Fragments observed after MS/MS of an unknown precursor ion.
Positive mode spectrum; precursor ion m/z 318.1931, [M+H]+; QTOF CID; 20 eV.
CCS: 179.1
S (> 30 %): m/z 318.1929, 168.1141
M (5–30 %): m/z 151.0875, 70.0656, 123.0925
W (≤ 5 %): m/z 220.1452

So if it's [M+H]+, the molecule itself is 318.1931 - 1.0073 = 317.1858 Da.
15 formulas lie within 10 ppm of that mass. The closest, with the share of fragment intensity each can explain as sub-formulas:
C13H24FN5O3 -1.6 ppm, 100%
C16H23N5O2 +2.0 ppm, 100%
C14H28N3O3P -3.2 ppm, 97%
Fragment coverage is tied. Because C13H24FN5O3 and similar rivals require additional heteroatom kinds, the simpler C16H23N5O2 is chosen (+2.0 ppm; RDBE 8).
Breaking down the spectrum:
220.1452 C12H18N3O+, loss of C4H6N2O
168.1141 C8H14N3O+, loss of C8H10N2O
151.0875 C8H11N2O+, loss of C8H13N3O
123.0925 C7H11N2+, loss of C9H13N3O2
70.0656 C4H8N+, loss of C12H16N4O2; pyrrolinium (proline/pyrrolidine immonium)
Substructure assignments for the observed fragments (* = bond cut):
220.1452 *C1CCCN1C(=O)Cc1ccn(C(C)C)n1
168.1141 *N1CCCC1c1noc(CC)n1
151.0875 *C(=O)Cc1ccn(C(C)C)n1
123.0925 *Cc1ccn(C(C)C)n1
Structure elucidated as CCc1nc(C2CCCN2C(=O)Cc2ccn(C(C)C)n2)no1; its formula is C16H23N5O2.
